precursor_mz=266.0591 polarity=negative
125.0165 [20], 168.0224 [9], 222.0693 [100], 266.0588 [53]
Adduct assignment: [M-H]-
MolecularFormula: C13H14ClNO3
Major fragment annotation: 222.0693 C12H13ClNO-, 168.0224 C8H7ClNO-, 125.0165 C7H6Cl-
SMILES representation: Cc1cc(Cl)ccc1C(=O)N1CCC(C(=O)O)C1
Instrument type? Bruker timsTOF Pro 2
CE: 20 eV
Collision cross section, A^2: 174.6
